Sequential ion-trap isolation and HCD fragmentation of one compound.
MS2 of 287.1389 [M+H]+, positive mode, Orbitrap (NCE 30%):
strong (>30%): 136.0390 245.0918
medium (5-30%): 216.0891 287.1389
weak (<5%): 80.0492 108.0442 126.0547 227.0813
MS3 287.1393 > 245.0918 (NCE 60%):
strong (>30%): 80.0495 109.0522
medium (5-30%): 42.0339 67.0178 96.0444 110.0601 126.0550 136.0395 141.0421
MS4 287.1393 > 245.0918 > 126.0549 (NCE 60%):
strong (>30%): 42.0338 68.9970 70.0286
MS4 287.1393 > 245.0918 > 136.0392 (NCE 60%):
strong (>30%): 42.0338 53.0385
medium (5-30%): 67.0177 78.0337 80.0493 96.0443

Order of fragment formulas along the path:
C16H19N2O3+ -(C3H6)-> C13H13N2O3+ -(C6H7NO)-> C7H6NO2+
Neutral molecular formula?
C16H18N2O3
Give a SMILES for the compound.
CC(C)Oc1ccccc1NC(=O)c1ccn(C)c(=O)c1
